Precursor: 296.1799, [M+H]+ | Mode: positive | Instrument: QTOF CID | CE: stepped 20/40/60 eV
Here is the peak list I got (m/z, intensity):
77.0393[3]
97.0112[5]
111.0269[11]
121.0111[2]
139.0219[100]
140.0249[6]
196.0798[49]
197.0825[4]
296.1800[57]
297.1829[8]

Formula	C15H25N3OS
Smiles	CCc1ccsc1C(=O)NCCCN1CCN(C)CC1
